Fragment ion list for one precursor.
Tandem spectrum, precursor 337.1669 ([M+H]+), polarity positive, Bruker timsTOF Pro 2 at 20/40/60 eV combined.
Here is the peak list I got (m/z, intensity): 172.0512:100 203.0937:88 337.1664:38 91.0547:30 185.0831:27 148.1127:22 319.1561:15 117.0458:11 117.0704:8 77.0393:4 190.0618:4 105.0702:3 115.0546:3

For [M+H]+ the neutral molecule weighs 337.1669 - 1.0073 = 336.1596.
Filtering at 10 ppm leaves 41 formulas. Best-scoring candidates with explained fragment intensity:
C16H21FN4O3 -0.4 ppm, 90%
C19H20N4O2 +3.0 ppm, 95%
C14H21ClN8 +5.5 ppm, 89%
C16H24N4O2S -7.1 ppm, 90%
C12H17FN10O +7.6 ppm, 94%
Candidate C19H20N4O2 preferred (+3.0 ppm, RDBE 12); candidates such as C12H17FN10O achieve the same coverage only with more heteroatom kinds.
Peak-by-peak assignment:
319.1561 C19H19N4O+, loss of water (H2O)
203.0937 C10H11N4O+, loss of C9H10O
185.0831 C10H9N4+, loss of C9H12O2
172.0512 C9H6N3O+, loss of C10H15NO
148.1127 C10H14N+, loss of C9H7N3O2
117.0704 C9H9+, loss of C10H12N4O2
91.0547 C7H7+, loss of C12H14N4O2; benzyl/tropylium
Fragment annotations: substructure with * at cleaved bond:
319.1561 *CC(Cc1ccccc1)N(C)C(=O)c1ncn(-c2ccccc2)n1
203.0937 *N(C)C(=O)c1ncn(-c2ccccc2)n1
172.0512 *C(=O)c1ncn(-c2ccccc2)n1
148.1127 *CC(Cc1ccccc1)N(*)C
Correct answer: CN(C(=O)c1ncn(-c2ccccc2)n1)C(CO)Cc1ccccc1 with formula C19H20N4O2
